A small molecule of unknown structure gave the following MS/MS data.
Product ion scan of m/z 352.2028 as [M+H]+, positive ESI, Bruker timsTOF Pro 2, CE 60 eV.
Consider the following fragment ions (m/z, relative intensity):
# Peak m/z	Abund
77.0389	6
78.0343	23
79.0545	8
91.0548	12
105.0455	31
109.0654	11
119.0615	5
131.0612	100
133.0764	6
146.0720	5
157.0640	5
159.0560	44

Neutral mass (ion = [M+H]+): 352.2028 - 1.0073 = 351.1955 Da.
Filtering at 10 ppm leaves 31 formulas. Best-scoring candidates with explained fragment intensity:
C18H26FN3O3 -0.8 ppm, 100%
C21H25N3O2 +2.4 ppm, 100%
C14H22FN9O +6.8 ppm, 100%
C18H29N3O2S -7.2 ppm, 100%
Parsimony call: C21H25N3O2 (+2.4 ppm, RDBE 11) beats C18H26FN3O3, which covers the fragments equally but needs more heteroatom kinds.
Formulas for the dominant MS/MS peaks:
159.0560 C9H7N2O+, loss of C12H19NO
133.0764 C8H9N2+, loss of C13H17NO2
131.0612 C8H7N2+, loss of C13H19NO2
109.0654 C7H9O+, loss of C14H17N3O
91.0548 C7H7+, loss of C14H19N3O2
79.0545 C6H7+, loss of C15H19N3O2
77.0389 C6H5+, loss of C15H21N3O2
Explained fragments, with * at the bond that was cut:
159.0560 *Cc1cc(=O)n2ccccc2n1
109.0654 *C(*)c1ccc(CC)o1
Identified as C(c1cc(=O)n2ccccc2n1)N1CCCCCC1c1ccc(CC)o1 (molecular formula C21H25N3O2).
